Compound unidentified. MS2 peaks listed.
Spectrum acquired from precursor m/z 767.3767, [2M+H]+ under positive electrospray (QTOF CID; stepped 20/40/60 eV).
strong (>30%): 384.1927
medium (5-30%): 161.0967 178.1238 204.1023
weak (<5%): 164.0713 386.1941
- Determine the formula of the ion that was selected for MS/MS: C42H51N6O8+
- Which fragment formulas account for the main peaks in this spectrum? 384.1927 C21H26N3O4+; 204.1023 C12H14NO2+; 178.1238 C11H16NO+; 161.0967 C11H13O+
- Empirical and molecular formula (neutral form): C21H25N3O4
- Putative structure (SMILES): c1cc(CNC(=O)N2CCC(c3ccccc3OC)C2)cc(OCC(N)=O)c1
- Proposed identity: N-{[3-(carbamoylmethoxy)phenyl]methyl}-3-(2-methoxyphenyl)pyrrolidine-1-carboxamide
